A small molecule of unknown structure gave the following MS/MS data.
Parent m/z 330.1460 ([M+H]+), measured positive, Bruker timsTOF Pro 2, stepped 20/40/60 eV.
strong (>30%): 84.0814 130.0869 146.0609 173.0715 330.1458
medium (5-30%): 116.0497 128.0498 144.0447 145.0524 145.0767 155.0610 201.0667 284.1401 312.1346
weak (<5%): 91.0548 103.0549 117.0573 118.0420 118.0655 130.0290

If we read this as [M+H]+, the neutral should be 330.1460 - 1.0073 = 329.1387 Da.
Even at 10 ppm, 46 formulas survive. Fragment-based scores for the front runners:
C10H19N9O2S +1.5 ppm, 95%
C17H19N3O4 +3.5 ppm, 100%
C11H20N7O3P +6.7 ppm, 92%
C12H17F2N7O2 -7.5 ppm, 90%
C10H16FN9O3 +8.2 ppm, 95%
Final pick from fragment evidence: C17H19N3O4, at +3.5 ppm, RDBE 10.
Fragments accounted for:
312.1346 C17H18N3O3+, loss of water (H2O)
284.1401 C16H18N3O2+, loss of formic acid (or H2O + CO) (CH2O2)
201.0667 C11H9N2O2+, loss of C6H11NO2
173.0715 C10H9N2O+, loss of C7H11NO3
155.0610 C10H7N2+, loss of C7H13NO4
145.0767 C9H9N2+, loss of C8H11NO4
144.0447 C9H6NO+, loss of C8H14N2O3
130.0869 C6H12NO2+, loss of C11H8N2O2
84.0814 C5H10N+, loss of C12H10N2O4; tetrahydropyridinium (piperidine type)
Compound: Cn1nc(CC(=O)N2CCCCC2C(=O)O)c2ccccc2c1=O; Formula: C17H19N3O4
